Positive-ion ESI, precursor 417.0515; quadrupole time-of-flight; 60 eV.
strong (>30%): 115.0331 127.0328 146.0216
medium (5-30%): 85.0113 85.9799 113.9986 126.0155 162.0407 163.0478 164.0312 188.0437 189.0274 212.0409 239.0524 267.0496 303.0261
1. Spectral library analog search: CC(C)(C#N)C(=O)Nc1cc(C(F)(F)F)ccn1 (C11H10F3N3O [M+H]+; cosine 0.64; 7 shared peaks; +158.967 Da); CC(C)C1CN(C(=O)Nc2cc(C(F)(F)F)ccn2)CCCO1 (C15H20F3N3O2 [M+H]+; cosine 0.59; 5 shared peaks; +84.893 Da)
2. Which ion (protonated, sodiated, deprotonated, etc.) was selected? [M+H]+
3. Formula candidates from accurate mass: C15H12ClF3N6OS (+2.0 ppm), C16H20Cl2F2O4S (+3.6 ppm), C9H10F6N4O8 (+9.5 ppm); 317 CHNOPSFCl formulas within 10 ppm
4. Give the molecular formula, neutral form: C15H12ClF3N6OS
5. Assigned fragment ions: 146.0216 C6H3F3N+, 127.0328 C5H7N2S+, 126.0155 C6H2F2N+
6. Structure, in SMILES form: Nc1nc(CCNc2cnn(-c3ccc(C(F)(F)F)cn3)c(=O)c2Cl)cs1
